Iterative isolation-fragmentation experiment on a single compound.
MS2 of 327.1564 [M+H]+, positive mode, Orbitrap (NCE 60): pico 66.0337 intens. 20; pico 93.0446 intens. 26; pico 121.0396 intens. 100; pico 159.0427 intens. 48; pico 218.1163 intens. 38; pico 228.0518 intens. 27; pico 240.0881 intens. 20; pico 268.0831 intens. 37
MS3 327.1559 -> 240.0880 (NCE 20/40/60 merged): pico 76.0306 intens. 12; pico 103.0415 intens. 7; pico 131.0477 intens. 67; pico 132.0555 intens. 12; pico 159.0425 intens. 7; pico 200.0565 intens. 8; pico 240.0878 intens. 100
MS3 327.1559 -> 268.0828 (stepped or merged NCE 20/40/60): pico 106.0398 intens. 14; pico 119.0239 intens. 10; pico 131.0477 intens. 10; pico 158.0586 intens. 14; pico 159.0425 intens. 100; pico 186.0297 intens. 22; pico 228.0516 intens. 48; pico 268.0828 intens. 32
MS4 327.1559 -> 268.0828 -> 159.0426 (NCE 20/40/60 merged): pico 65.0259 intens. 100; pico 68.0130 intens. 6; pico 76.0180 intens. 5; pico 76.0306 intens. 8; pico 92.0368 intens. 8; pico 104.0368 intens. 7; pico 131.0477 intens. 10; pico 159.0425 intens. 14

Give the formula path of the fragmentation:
C16H19N6O2+ -(C4H9NO)-> C12H10N5O+
C16H19N6O2+ -(C3H9N)-> C13H10N5O2+ -(C5H5N2O)-> C8H5N3O+
Which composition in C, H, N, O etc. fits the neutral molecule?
C16H18N6O2
Translate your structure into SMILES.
CC(C)NC(=O)Cc1nnc2cc(-c3nc(C4CC4)no3)ccn12
Identity:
2-[7-(3-CYCLOPROPYL-1,2,4-OXADIAZOL-5-YL)-[1,2,4]TRIAZOLO[4,3-A]PYRIDIN-3-YL]-N-(PROPAN-2-YL)ACETAMIDE
